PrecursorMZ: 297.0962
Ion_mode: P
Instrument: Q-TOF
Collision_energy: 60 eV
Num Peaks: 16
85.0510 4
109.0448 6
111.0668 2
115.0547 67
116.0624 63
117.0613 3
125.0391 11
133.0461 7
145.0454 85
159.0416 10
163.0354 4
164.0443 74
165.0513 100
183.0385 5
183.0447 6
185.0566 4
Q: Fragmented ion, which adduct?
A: [M+H]+
Q: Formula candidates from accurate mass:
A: C13H11F3N4O (+1.4 ppm), C9H16F4O6 (+2.1 ppm), C13H14F2N4S (-6.1 ppm), C11H17FO8 (-6.2 ppm); 44 CHNOPSFCl formulas within 10 ppm
Q: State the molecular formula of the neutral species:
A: C13H11F3N4O
Q: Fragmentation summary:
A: 165.0513 C10H7F2+; 159.0416 C8H6F3+; 125.0391 C10H5+; 115.0547 C9H7+; 109.0448 C7H6F+
Q: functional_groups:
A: amide; benzene ring; trifluoromethyl
Q: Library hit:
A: N-(4H-1,2,4-triazol-3-yl)-1-[3-(trifluoromethyl)phenyl]cyclopropane-1-carboxamide
Q: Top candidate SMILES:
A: O=C(Nc1nnc[nH]1)C1(c2cccc(C(F)(F)F)c2)CC1
